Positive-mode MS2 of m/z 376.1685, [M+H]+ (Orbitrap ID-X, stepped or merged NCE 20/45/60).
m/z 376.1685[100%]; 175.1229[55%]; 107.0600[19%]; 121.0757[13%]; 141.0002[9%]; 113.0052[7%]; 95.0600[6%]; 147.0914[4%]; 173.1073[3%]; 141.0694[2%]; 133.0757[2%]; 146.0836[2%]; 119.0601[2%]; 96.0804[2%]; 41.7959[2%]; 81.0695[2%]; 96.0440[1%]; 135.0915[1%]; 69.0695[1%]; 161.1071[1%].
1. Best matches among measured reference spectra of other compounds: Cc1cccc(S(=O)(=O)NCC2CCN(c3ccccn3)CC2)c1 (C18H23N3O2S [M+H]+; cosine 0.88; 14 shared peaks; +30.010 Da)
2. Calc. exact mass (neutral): 375.1617
3. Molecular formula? C19H25N3O3S
4. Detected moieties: sulfonamide, benzene ring, pyridine, piperidine
5. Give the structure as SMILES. CCOc1ccccc1S(=O)(=O)NCC1CCN(c2ccccn2)CC1
